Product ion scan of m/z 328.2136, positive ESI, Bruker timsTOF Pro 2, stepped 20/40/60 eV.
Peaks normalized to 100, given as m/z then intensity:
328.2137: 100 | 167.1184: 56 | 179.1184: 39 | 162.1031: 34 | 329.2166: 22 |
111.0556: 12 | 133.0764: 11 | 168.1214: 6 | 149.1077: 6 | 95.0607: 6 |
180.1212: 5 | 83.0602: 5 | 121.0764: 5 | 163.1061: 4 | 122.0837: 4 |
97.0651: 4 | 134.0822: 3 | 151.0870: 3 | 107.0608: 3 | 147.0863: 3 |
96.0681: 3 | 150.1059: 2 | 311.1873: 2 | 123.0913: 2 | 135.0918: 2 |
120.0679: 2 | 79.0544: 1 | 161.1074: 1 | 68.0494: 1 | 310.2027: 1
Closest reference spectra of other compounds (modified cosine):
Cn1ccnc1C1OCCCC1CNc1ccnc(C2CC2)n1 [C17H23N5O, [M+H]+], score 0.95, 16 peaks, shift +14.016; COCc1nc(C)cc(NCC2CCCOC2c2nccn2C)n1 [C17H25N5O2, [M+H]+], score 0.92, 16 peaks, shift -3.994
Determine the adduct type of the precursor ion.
[M+H]+
So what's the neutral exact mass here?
327.2059
Formula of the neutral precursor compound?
C18H25N5O
Annotated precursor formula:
C18H26N5O+
Q: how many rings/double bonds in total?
9
In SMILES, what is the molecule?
n1(C)ccnc1C1OCCCC1CNc1cc(C)nc(C2CC2)n1
